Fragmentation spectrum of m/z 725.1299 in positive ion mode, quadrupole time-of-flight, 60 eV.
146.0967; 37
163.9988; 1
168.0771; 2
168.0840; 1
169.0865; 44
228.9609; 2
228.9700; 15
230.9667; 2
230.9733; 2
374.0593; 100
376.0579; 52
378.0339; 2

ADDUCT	[2M+Na]+
FORMULA	C17H18ClNO3S
PRECURSOR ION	C34H36Cl2N2NaO6S2+
FRAGMENTS	146.0967 C10H12N+
GROUPS	methoxy, aniline nitrogen, sulfonamide, benzene ring, aryl chloride
SMILES	COc1ccc(Cl)cc1S(=O)(=O)N1c2ccccc2CCC1C
